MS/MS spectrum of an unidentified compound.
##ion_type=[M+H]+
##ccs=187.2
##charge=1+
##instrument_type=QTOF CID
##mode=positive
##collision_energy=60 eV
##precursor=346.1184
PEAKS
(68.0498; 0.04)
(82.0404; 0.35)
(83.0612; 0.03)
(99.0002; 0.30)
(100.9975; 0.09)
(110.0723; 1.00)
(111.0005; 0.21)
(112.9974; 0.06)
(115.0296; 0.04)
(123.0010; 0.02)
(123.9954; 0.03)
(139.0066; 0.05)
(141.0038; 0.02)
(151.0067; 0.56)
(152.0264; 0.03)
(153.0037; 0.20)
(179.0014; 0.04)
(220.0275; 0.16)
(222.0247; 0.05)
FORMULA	C15H16ClN7O
SMILES	Cc1nc(C(=O)NCCCc2nnc[nH]2)nn1-c1ccccc1Cl
